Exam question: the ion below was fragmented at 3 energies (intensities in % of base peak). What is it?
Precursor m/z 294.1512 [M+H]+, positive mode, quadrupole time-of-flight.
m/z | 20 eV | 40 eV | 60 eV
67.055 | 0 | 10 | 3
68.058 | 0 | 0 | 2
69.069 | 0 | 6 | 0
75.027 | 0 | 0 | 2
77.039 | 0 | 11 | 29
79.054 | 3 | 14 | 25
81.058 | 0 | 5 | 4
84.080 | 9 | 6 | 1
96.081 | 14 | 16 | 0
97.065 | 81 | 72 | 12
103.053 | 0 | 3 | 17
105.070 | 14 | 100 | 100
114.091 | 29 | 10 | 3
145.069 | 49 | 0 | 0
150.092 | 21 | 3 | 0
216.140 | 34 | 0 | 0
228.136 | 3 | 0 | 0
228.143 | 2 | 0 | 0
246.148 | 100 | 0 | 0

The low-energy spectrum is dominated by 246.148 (C15H20NO2+), the high-energy spectrum by 105.070 (C8H9+).
Fragment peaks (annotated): 246.148 C15H20NO2+, 150.092 C9H12NO+, 145.069 C7H13OS+, 114.091 C6H12NO+, 105.070 C8H9+, 103.053 C8H7+, 97.065 C6H9O+, 96.081 C6H10N+. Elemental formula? C16H23NO2S. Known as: 2-(3-methylphenyl)-N-{[4-(methylsulfanyl)oxan-4-yl]methyl}acetamide. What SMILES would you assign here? CSC1(CNC(=O)Cc2cccc(C)c2)CCOCC1.
